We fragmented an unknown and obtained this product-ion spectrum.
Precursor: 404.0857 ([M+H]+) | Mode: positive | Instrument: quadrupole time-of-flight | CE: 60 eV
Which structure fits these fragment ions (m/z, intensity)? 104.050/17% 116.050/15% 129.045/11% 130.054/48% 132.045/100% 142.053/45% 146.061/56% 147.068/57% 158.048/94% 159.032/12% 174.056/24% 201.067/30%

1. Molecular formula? C17H17N5O3S2
2. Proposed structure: CCCSc1nnc(NC(=O)c2nn(-c3ccc(OC)cc3)ccc2=O)s1
3. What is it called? 1-(4-methoxyphenyl)-4-oxo-N-[5-(propylsulfanyl)-1,3,4-thiadiazol-2-yl]-1,4-dihydropyridazine-3-carboxamide
